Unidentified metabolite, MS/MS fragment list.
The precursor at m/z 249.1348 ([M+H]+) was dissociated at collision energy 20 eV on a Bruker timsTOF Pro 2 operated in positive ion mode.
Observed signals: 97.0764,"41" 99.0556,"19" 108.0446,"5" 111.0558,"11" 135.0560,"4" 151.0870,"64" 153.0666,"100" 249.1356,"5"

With [M+H]+ as the ion type, we get M = 249.1348 - 1.0073 = 248.1275.
10 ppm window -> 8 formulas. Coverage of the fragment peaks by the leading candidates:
C12H16N4O2 +0.8 ppm, 100%
C9H17FN4O3 -3.8 ppm, 29%
C10H21N2O3P -5.9 ppm, 29%
C11H21ClN2O2 -6.6 ppm, 24%
On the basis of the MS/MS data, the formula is C12H16N4O2 (+0.8 ppm; 7 rings and double bonds).
Fragment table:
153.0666 C7H9N2O2+, loss of C5H8N2
151.0870 C8H11N2O+, loss of C4H6N2O
111.0558 C5H7N2O+, loss of C7H10N2O
99.0556 C4H7N2O+, loss of C8H10N2O
97.0764 C5H9N2+, loss of C7H8N2O2
Cleaved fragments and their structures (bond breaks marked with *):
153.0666 *CCC(=O)Nc1cc(C)on1
151.0870 *C(=O)CCn1nc(C)cc1C
99.0556 *Nc1cc(C)on1
97.0764 *n1nc(C)cc1C
We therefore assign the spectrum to Cc1cc(C)n(CCC(=O)Nc2cc(C)on2)n1, a compound of formula C12H16N4O2.
